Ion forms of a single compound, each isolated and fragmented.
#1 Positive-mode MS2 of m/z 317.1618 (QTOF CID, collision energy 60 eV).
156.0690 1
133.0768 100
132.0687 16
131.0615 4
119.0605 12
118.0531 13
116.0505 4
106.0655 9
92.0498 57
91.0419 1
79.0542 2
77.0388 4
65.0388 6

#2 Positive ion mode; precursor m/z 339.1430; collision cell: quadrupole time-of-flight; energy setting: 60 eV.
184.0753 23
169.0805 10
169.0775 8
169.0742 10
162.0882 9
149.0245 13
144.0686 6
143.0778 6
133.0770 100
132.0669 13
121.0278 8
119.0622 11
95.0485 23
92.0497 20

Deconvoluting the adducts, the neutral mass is 316.1545 from 317.1618 as [M+H]+, 316.1538 from 339.1430 as [M+Na]+.
{"formula": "C16H20N4O3", "fragments": "from the [M+Na]+ precursor, 169.0775 C11H9N2+; 169.0742 C9H10N2Na+; 133.0770 C8H9N2+; 119.0622 C7H7N2+; 92.0497 C6H6N+", "name": "5-{[3-(2-methoxyethyl)-1,2,4-oxadiazol-5-yl]methyl}-3-methyl-2,3,4,5-tetrahydro-1H-1,5-benzodiazepin-2-one", "smiles": "COCCc1noc(CN2CC(C)C(=O)Nc3ccccc32)n1"}
